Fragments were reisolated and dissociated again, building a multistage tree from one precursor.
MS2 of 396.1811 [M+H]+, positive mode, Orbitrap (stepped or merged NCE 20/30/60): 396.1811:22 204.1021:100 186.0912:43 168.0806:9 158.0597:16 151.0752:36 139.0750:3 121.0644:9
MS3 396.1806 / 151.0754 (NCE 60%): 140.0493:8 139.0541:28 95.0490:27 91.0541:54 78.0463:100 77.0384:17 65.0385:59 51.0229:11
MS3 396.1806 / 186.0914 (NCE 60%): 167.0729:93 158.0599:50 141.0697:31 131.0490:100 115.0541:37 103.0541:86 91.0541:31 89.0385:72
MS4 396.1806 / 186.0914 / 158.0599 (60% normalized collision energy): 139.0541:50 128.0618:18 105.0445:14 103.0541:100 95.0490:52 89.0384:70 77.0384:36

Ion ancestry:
C23H26NO5+, minus C14H15NO3 gives C9H11O2+
C23H26NO5+, minus C11H14O4 gives C12H12NO+, minus C2H4 gives C10H8NO+
FORMULA: C23H25NO5
SMILES: COc1ccc(CCC(=O)N2CCCC3(C2)OC(=O)c2ccccc23)c(OC)c1
